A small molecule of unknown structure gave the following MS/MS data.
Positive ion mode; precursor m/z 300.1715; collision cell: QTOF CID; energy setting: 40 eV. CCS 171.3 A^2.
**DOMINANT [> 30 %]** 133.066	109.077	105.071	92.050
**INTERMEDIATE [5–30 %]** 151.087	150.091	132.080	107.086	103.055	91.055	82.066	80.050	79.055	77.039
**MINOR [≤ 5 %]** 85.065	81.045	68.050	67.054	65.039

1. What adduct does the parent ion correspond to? [M+H]+
2. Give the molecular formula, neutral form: C17H21N3O2
3. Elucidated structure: Cc1ccc(C)c(C(=O)NC(C)(c2noc(C)n2)C2CC2)c1
